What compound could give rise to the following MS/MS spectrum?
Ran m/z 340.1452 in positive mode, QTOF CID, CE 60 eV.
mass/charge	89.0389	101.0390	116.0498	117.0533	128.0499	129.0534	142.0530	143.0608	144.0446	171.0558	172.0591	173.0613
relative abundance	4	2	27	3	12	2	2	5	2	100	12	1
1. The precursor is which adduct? [M+H]+
2. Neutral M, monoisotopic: 339.1372
3. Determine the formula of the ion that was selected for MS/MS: C22H18N3O+
4. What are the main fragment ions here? 171.0558 C10H7N2O+, 143.0608 C9H7N2+, 128.0499 C9H6N+
5. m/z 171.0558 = C10H7N2O+
6. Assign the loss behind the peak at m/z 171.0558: C12H11N
7. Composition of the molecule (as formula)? C22H17N3O
8. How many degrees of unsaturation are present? 16
9. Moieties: urea, benzene ring, pyridine
10. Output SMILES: O=C(Nc1cnc2ccccc2c1)N(c1ccccc1)c1ccccc1
